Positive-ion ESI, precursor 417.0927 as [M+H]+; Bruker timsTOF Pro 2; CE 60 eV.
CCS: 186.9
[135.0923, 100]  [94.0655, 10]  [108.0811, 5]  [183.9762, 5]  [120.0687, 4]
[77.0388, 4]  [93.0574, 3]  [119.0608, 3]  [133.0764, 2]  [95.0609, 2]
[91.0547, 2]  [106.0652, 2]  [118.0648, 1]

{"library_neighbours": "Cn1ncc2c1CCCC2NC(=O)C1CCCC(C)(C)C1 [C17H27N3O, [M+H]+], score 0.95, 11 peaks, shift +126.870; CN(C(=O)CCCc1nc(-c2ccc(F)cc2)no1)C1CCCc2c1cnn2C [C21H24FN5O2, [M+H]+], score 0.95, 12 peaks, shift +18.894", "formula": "C19H21BrN4O2", "diagnostic_ions": "77.0388 = phenyl", "smiles": "Cn1ncc2c1CCCC2NC(=O)C1CC(=O)N(c2ccccc2Br)C1", "name": "1-(2-bromophenyl)-N-(1-methyl-4,5,6,7-tetrahydro-1H-indazol-4-yl)-5-oxopyrrolidine-3-carboxamide"}
